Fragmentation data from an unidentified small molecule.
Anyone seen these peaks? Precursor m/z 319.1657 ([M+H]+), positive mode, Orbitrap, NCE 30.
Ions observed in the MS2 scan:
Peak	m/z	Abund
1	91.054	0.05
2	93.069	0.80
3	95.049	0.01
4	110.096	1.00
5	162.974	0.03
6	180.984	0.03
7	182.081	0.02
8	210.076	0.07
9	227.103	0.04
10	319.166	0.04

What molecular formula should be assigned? C17H22N2O4
Structure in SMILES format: COc1cc(NC(=O)N2C3C=CCC2CC3)cc(OC)c1OC
